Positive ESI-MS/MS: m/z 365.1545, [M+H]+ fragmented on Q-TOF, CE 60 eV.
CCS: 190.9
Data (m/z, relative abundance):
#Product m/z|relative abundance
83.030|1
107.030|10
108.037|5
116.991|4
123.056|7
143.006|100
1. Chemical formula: C18H22ClFN4O
2. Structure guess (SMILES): Cc1cc(C(=O)NC2CCCN(Cc3ccc(F)cc3Cl)C2)n(C)n1
